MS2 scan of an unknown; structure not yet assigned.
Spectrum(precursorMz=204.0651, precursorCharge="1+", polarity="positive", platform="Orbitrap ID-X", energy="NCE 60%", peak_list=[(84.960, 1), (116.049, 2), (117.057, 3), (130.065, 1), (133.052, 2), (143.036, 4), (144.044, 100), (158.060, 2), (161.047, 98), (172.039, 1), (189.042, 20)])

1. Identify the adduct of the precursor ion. [M+H]+
2. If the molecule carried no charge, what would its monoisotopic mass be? 203.0582
3. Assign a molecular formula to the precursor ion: C11H10NO3+
4. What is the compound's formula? C11H9NO3
5. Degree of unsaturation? 8
6. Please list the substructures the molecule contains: carboxylic acid, methoxy, benzene ring, pyridine
7. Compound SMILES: COc1ccc(C(=O)O)c2cnccc12
